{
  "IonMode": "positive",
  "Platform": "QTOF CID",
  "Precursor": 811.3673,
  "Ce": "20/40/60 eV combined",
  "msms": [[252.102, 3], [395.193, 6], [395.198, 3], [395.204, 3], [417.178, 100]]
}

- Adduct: [2M+Na]+
- Neutral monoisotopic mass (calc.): 394.1893
- Give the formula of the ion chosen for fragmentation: C46H52N4NaO8+
- Which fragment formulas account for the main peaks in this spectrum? 417.178 C23H26N2NaO4+, 252.102 C16H14NO2+
- Formula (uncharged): C23H26N2O4
- Proper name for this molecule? methyl (3S)-1-(4-{[(3-methylphenyl)methyl]carbamoyl}benzoyl)piperidine-3-carboxylate
- Molecular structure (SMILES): COC(=O)C1CCCN(C(=O)c2ccc(C(=O)NCc3cccc(C)c3)cc2)C1
